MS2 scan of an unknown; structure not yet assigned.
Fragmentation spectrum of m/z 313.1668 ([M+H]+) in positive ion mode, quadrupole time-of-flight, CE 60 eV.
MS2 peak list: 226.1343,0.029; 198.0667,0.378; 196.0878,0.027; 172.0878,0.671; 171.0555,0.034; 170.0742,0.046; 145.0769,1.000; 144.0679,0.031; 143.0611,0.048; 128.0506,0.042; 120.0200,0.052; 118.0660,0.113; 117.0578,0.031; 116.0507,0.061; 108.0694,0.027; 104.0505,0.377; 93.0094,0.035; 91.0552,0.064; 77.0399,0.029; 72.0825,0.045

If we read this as [M+H]+, the neutral should be 313.1668 - 1.0073 = 312.1595 Da.
At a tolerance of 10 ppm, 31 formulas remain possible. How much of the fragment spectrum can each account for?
C15H25N2O3P -2.4 ppm, 96%
C17H20N4O2 +2.9 ppm, 100%
C10H17FN10O +7.8 ppm, 100%
C12H18F2N8 -8.7 ppm, 85%
Rather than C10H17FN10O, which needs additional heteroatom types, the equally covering C17H20N4O2 is selected (+2.9 ppm, RDBE 10).
Working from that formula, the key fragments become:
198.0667 C11H8N3O+, loss of C6H13NO
172.0878 C10H10N3+, loss of C7H11NO2
170.0742 C10H8N3+, loss of C7H13NO2
120.0200 C5H2N3O+, loss of C12H19NO
104.0505 C7H6N+, loss of C10H15N3O2
Our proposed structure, CCCC(NC(C)=O)C(=O)Nc1cnc(-c2ccccc2)nc1, matches the formula C17H20N4O2.
